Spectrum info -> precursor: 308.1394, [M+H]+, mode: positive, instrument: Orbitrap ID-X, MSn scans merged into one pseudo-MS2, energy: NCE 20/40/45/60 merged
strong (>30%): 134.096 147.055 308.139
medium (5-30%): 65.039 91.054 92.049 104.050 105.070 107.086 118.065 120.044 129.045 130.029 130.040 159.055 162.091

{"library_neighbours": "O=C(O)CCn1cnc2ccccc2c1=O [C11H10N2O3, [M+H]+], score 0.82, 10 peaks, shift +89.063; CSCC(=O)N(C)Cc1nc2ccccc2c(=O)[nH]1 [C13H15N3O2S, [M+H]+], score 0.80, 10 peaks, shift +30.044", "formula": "C18H17N3O2", "fragments": "147.055 C8H7N2O+, 134.096 C9H12N+, 130.029 C8H4NO+", "groups": "amide; benzene ring; pyrimidine", "smiles": "c1cccc2ncn(CC(=O)Nc3cc(C)cc(C)c3)c(=O)c12"}
